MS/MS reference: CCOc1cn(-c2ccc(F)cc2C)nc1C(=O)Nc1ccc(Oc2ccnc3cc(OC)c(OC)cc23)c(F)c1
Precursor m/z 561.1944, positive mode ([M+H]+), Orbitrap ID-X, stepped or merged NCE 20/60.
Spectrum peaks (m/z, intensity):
136.0556 / 0.03
189.0785 / 0.74
190.0500 / 0.03
221.0688 / 0.02
247.0879 / 0.04
283.0882 / 0.03
297.0675 / 0.03
299.0828 / 0.03
314.1063 / 0.39
315.1138 / 0.05
325.0619 / 0.06
326.0696 / 0.03
341.0933 / 0.47
352.0730 / 0.03
353.0809 / 0.02
368.1039 / 1.00
561.1946 / 0.58
